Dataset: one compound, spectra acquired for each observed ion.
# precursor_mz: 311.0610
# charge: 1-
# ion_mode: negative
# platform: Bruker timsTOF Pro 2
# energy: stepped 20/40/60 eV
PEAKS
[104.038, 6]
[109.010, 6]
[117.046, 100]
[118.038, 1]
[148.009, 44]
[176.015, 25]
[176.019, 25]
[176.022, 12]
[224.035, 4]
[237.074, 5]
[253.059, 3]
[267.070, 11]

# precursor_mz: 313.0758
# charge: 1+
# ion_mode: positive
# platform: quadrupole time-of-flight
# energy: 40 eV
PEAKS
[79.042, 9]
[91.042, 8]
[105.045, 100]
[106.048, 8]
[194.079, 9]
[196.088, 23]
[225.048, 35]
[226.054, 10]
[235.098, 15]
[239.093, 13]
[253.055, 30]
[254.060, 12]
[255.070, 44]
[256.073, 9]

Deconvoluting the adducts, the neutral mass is 312.0683 from 311.0610 as [M-H]-; 312.0685 from 313.0758 as [M+H]+.
1. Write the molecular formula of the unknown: C15H12N4O2S
2. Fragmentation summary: from the [M-H]- precursor, 267.070 C14H11N4S-
3. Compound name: 2-{[4-phenyl-5-(pyridin-4-yl)-4H-1,2,4-triazol-3-yl]sulfanyl}acetic acid
4. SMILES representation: O=C(O)CSc1nnc(-c2ccncc2)n1-c1ccccc1
